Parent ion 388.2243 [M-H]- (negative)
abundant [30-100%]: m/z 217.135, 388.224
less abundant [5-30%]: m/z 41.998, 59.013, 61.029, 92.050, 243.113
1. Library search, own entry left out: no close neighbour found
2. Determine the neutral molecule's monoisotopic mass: 389.2315
3. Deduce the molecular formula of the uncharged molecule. C21H31N3O4
4. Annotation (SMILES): O=C(Nc1ccc(C(=O)N2CCCCCC2)cc1)N1CCC(OCCO)CC1
5. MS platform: Orbitrap ID-X
6. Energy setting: stepped or merged NCE 20/45/60
